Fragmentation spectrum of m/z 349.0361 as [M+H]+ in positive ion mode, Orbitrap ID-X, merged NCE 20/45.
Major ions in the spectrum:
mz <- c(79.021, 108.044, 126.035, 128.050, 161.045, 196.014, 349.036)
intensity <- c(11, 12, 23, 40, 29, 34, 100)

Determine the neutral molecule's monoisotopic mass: 348.0289. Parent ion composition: C14H10ClF4N2O2+. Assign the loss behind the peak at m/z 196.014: C7H4FNO2. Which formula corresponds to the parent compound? C14H9ClF4N2O2. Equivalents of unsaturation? 9. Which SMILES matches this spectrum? O=C(Nc1ccc(Cl)c(C(F)(F)F)c1)Nc1ccc(O)cc1F. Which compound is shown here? 1-(4-chloro-3-(trifluoromethyl)phenyl)-3-(2-fluoro-4-hydroxyphenyl)urea.
